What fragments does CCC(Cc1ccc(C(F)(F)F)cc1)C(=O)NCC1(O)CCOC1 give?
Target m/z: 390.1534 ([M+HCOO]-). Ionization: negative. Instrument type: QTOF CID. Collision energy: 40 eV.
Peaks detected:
+++, > 30 % | 244.0966 344.1487
++, 5–30 % | 181.0836 227.0698 258.1112 315.1085 199.0741 298.1051
+, ≤ 5 % | 142.0501 198.0301 326.1369 312.1227 296.1272 324.1427 159.0430 272.0906 71.0142 304.1357 238.1055 145.0266
